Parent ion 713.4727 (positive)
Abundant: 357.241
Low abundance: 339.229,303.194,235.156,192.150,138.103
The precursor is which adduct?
[2M+H]+
Deduce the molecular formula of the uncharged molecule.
C19H28N6O
Product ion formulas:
357.241 C19H29N6O+
In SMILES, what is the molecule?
c1cc(C2OCCC2NCc2nnc3n2CCCCC3)n(CC2CC2)n1
Instrument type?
Bruker timsTOF Pro 2
Collision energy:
40 eV
Collision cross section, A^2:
263.0
